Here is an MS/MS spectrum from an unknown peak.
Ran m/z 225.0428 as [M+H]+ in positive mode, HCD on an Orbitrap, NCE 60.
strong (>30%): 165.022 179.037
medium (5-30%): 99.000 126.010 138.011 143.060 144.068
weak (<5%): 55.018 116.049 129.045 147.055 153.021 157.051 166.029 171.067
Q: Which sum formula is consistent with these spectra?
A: C10H9ClN2O2
Q: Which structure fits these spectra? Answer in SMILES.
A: O=C(O)CCc1nc2c(Cl)cccc2[nH]1
